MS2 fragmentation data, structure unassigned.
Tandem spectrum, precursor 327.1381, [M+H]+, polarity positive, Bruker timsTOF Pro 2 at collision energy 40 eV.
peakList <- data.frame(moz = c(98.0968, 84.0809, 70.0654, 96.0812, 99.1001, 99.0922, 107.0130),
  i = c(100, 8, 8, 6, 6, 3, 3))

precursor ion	C15H23N2O4S+
fragments	98.0968 C6H12N+; 96.0812 C6H10N+; 84.0809 C5H10N+; 70.0654 C4H8N+
diagnostic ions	84.0809 = tetrahydropyridinium (piperidine type)
formula	C15H22N2O4S
rdbe	6
groups	tertiary amine, sulfonamide, benzene ring, piperidine
smiles	C1COc2c(cccc2S(=O)(=O)N(C)C2CCCN(C)C2)O1
